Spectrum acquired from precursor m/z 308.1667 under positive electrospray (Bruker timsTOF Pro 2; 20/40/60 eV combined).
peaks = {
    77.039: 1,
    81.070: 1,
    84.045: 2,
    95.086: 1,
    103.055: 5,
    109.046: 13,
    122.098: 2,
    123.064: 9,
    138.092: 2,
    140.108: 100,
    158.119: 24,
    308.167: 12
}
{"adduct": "[M+H]+", "neutral_mass": "307.1584", "candidate_formulas": "C12H26ClN5S (-1.0 ppm), C17H22FNO3 (+3.4 ppm), C15H24F3NS (+4.1 ppm), C15H19F2N5 (-4.7 ppm), C11H23FN5O2P (+6.8 ppm); 21 CHNOPSFCl formulas within 10 ppm", "formula": "C17H22FNO3", "precursor_ion": "C17H23FNO3+", "fragments": "158.119 C8H16NO2+, 140.108 C8H14NO+, 109.046 C7H6F+", "rdbe": "7", "smiles": "O=C(O)CCC1CCCCN1C(=O)CCc1ccc(F)cc1", "name": "3-{1-[3-(4-fluorophenyl)propanoyl]piperidin-2-yl}propanoic acid"}
